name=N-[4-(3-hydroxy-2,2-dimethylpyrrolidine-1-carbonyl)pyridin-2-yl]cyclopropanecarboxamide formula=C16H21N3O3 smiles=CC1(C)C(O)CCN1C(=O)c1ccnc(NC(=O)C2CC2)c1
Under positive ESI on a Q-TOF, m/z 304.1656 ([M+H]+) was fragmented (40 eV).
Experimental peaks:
s (30-100%):
189.0666 [C10H9N2O2+] 236.1398 [C12H18N3O2+]
m (5-30%):
121.0402 [C6H5N2O+] 124.0767 [C7H10NO+] 138.0669 142.0871 [C7H12NO2+] 150.0670 [C7H8N3O+] 161.0719 [C9H9N2O+] 218.1296 [C12H16N3O+] 219.1132 [C12H15N2O2+] 286.1554 [C16H20N3O2+]
w (0-5%):
81.0705 [C6H9+] 218.0931 [C11H12N3O2+] 304.1667 [C16H22N3O3+]
